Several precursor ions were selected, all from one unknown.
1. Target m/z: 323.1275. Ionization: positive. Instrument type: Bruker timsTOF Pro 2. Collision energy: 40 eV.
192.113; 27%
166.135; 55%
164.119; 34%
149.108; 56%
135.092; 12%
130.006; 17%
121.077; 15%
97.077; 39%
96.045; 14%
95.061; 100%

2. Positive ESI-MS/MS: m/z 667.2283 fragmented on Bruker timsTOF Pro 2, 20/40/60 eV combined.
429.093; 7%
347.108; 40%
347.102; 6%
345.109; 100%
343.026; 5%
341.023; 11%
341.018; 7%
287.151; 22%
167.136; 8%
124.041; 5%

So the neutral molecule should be 322.1202 from 323.1275 as [M+H]+; 322.1195 from 667.2283 as [2M+Na]+.
Formula	C15H19ClN4O2
Fragments	from the [M+H]+ precursor, 166.135 C9H16N3+, 164.119 C9H14N3+, 149.108 C9H13N2+, 97.077 C5H9N2+, 95.061 C5H7N2+
Smiles	c1(CC(=O)N2CCCC(c3ccn(C)n3)C2)c(C)noc1Cl
